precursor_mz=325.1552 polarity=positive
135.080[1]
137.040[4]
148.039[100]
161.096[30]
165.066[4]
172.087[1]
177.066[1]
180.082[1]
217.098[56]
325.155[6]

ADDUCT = [M+H]+
FORMULA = C19H20N2O3
RDBE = 11
GROUPS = amide, methoxy, benzene ring, pyrrolidine
SMILES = COc1ccccc1C1CCCN1C(=O)c1cccc(C(N)=O)c1
INSTRUMENT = Orbitrap ID-X
COLLISION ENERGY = NCE 20
